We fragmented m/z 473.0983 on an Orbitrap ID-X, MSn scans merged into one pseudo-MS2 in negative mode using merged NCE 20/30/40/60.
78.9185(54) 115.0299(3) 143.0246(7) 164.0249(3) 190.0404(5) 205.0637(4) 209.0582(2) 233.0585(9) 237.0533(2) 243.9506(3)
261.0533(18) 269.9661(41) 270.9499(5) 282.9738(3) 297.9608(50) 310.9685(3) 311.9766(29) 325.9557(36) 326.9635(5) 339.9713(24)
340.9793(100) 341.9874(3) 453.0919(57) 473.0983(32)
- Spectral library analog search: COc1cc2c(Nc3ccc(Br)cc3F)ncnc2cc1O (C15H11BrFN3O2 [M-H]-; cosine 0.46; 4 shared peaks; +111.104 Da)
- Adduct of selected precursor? [M-H]-
- What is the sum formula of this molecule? C22H24BrFN4O2
- Key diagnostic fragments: 78.9185 = bromide
- Into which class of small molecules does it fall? Benzodiazines
- Identify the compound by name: Vandetanib
- Which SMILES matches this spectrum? COc1cc2c(Nc3ccc(Br)cc3F)ncnc2cc1OCC1CCN(C)CC1
